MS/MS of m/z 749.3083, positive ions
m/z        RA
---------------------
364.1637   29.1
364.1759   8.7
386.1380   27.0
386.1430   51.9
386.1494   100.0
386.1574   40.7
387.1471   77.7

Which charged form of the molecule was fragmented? [2M+Na]+
Anyone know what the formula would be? C21H21N3O3
Instrument: Bruker timsTOF Pro 2
Energy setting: 20 eV
Collision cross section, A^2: 259.3
